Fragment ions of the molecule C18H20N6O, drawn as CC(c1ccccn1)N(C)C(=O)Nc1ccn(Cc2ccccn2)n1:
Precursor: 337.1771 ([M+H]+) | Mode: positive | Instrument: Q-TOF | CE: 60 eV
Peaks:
#ProductMz	RA	annotation
78.0336	4	C5H4N+
80.0501	5	C5H6N+
92.0496	100	C6H6N+
93.0576	5	C6H7N+
106.0655	52	C7H8N+
109.0848	3
130.0511	3
201.0799	5	C10H9N4O+
Ion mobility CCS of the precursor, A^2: 251.0
